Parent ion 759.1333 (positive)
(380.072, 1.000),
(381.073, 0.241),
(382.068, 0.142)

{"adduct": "[2M+H]+", "formula": "C14H16F3N3O2S2", "precursor_ion": "C28H33F6N6O4S4+", "smiles": "Cc1ccc(S(=O)(=O)NCC2CCc3nc(C(F)(F)F)cn3C2)s1", "instrument": "Bruker timsTOF Pro 2", "collision_energy": "20/40/60 eV combined", "ccs": "247.4"}
